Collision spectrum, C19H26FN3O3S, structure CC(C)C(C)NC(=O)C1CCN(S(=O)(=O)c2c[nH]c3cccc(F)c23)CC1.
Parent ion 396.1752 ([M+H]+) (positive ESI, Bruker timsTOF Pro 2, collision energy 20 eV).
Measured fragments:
112.076 → 47 "C6H10NO+" | 191.049 → 108 | 197.167 → 20 "C11H21N2O+" | 198.003 → 38 "C8H5FNO2S+" | 227.029 → 54 | 245.108 → 61 | 261.128 → 766 | 281.076 → 300 "C13H14FN2O2S+" | 309.071 → 426 "C14H14FN2O3S+" | 332.213 → 285 | 396.175 → 1000 "C19H27FN3O3S+"
